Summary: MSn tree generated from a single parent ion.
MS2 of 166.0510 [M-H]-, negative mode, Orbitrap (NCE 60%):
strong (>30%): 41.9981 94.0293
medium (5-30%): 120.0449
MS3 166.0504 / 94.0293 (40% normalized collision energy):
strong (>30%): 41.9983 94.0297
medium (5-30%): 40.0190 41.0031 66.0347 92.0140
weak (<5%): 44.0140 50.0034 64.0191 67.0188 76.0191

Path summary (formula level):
C8H8NO3-, minus C3H4O2 gives C5H4NO-
1. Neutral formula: C8H9NO3
2. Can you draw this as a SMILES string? c1cc(=O)[nH]cc1CCC(=O)O
